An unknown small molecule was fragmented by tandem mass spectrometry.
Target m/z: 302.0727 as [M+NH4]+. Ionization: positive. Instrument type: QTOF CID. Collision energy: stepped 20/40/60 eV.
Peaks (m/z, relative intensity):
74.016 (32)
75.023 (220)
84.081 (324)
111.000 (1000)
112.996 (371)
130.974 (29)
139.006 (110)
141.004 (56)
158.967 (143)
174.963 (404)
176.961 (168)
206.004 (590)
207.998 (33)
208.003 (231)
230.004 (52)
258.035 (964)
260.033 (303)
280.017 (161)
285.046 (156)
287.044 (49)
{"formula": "C12H13ClN2O2S", "smiles": "CN(C1(C#N)CCC1)S(=O)(=O)c1ccccc1Cl"}
